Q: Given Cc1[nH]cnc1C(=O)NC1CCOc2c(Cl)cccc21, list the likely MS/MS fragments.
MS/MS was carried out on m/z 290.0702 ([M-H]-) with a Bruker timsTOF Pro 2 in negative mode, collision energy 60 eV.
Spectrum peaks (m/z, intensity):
81.047, 51% (C4H5N2-); 91.019, 85% (C6H3O-); 106.041, 8% (C5H4N3-);
124.051, 32% (C5H6N3O-); 126.995, 83% (C6H4ClO-); 151.991, 100% (C7H3ClNO-);
154.007, 77% (C7H5ClNO-)
